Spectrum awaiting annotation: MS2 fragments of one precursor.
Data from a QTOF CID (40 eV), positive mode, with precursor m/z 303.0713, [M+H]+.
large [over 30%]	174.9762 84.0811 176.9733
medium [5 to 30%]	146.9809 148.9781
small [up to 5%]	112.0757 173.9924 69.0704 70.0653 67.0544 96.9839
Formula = C13H13ClF2N2O2
Groups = amide; lactam; benzene ring; aryl fluoride; aryl chloride
Smiles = C1CCNC(=O)C(NC(=O)c2cc(F)c(F)cc2Cl)C1
